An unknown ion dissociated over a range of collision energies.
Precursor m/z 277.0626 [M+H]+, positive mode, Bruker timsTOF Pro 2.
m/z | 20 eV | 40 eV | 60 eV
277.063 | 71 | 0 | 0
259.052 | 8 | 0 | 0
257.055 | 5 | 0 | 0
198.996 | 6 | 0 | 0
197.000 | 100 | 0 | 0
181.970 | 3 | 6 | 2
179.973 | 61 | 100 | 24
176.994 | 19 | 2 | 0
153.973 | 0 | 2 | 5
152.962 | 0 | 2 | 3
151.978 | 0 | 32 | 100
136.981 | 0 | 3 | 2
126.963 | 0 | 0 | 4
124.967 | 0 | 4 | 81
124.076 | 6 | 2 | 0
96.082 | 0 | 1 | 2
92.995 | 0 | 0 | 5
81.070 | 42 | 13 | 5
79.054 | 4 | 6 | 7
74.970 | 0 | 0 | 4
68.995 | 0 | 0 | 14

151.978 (C4HF3NS+) becomes the base peak at high energy, while 197.000 (C5H4F3N2OS+) holds that role at low energy.
What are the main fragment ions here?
197.000 C5H4F3N2OS+; 179.973 C5HF3NOS+; 176.994 C5H3F2N2OS+; 151.978 C4HF3NS+; 81.070 C6H9+; 68.995 CF3+
Which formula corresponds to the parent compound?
C11H11F3N2OS
Please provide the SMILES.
O=C(NC12CCCC1C2)c1ncsc1C(F)(F)F
